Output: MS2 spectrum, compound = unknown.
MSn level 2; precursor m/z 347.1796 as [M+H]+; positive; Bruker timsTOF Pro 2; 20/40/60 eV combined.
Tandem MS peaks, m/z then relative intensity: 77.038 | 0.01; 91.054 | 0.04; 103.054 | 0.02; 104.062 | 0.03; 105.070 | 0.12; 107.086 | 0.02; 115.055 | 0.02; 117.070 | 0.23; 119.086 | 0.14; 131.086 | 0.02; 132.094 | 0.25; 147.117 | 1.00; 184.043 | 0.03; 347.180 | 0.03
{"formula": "C19H26N2O2S", "groups": "secondary amine, sulfonamide, benzene ring", "smiles": "CC(NCc1ccc(C(C)(C)C)cc1)c1cccc(S(N)(=O)=O)c1", "name": "3-(1-{[(4-tert-butylphenyl)methyl]amino}ethyl)benzene-1-sulfonamide"}
